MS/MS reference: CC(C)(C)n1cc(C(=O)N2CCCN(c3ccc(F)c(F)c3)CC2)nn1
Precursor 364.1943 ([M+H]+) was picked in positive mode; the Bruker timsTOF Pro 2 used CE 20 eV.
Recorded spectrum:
peak(308.132, 100)
peak(364.195, 37)
peak(211.105, 31)
peak(237.084, 12)
peak(280.127, 10)
peak(211.069, 8)
peak(223.069, 7)
peak(252.098, 6)
peak(209.053, 3)
Ion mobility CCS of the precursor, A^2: 185.0
